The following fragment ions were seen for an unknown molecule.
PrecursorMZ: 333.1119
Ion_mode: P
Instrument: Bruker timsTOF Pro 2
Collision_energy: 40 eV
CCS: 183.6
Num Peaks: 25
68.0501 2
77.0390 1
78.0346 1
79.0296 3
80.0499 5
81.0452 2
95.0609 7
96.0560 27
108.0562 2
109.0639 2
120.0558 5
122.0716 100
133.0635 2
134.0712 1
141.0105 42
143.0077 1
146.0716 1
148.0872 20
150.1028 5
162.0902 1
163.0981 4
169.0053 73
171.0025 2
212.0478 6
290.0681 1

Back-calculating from [M+H]+, 333.1119 - 1.0073 yields a neutral mass of 332.1046 Da.
Of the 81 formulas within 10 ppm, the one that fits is C16H17ClN4O2 (+1.9 ppm, RDBE 10).
Product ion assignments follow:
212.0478 C10H11ClNO2+, loss of C6H7N3
169.0053 C8H6ClO2+, loss of C8H12N4
148.0872 C8H10N3+, loss of C8H8ClNO2
141.0105 C7H6ClO+, loss of C9H12N4O
122.0716 C6H8N3+, loss of C10H10ClNO2
120.0558 C6H6N3+, loss of C10H12ClNO2
96.0560 C4H6N3+, loss of C12H12ClNO2
95.0609 C5H7N2+, loss of C11H11ClN2O2
80.0499 C5H6N+, loss of C11H12ClN3O2
Bond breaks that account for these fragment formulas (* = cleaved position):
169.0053 *Cc1ccc(C(=O)O)c(Cl)c1
148.0872 *CCN(CC*)c1ncccn1
141.0105 *C(=O)c1ccc(*)cc1Cl
96.0560 *N(*)c1ncccn1
Conclusion: 2-chloro-4-{[4-(pyrimidin-2-yl)piperazin-1-yl]methyl}benzoic acid, C16H17ClN4O2, O=C(O)c1ccc(CN2CCN(c3ncccn3)CC2)cc1Cl.
